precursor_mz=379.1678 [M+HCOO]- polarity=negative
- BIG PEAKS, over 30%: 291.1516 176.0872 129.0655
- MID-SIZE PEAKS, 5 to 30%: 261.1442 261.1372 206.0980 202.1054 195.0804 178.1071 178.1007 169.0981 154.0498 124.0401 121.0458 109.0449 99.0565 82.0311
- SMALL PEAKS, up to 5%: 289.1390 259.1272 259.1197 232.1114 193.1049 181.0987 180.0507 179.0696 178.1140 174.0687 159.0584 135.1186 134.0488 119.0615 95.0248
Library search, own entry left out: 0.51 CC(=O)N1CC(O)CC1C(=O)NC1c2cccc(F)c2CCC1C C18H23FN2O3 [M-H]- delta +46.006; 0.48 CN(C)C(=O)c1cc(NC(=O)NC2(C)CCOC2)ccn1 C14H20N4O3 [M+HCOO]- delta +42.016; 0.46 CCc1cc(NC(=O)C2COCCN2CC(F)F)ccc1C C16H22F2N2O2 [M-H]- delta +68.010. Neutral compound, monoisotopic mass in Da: 334.1693. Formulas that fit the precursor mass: C18H23FN2O3 (+1.0 ppm), C14H22N8S (+2.3 ppm), C12H25F3N2O5 (-5.9 ppm); 38 CHNOPSFCl formulas within 10 ppm. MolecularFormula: C18H23FN2O3. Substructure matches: amide, benzene ring, morpholine, aryl fluoride. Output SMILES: CC(=O)N1CCOCC1C(=O)NC1CCCC1c1ccc(F)cc1. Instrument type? Bruker timsTOF Pro 2. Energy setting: 60 eV. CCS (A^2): 183.5.
